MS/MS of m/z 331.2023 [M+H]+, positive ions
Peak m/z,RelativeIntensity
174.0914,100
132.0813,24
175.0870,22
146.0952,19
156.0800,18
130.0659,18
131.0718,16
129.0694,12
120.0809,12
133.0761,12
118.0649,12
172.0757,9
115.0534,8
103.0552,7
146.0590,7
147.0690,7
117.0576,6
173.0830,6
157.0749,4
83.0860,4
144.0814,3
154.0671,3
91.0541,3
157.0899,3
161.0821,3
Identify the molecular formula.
C19H26N2O3
Identify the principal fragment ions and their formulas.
175.0870 C10H11N2O+; 174.0914 C11H12NO+; 156.0800 C11H10N+; 146.0952 C10H12N+; 132.0813 C9H10N+
What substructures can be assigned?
amide, lactam, benzene ring
Propose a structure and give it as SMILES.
CC(NC(=O)COC1CCCCC1)c1ccc2c(c1)CCC(=O)N2
MS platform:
Bruker timsTOF Pro 2
Collision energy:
60 eV
CCS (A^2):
197.5
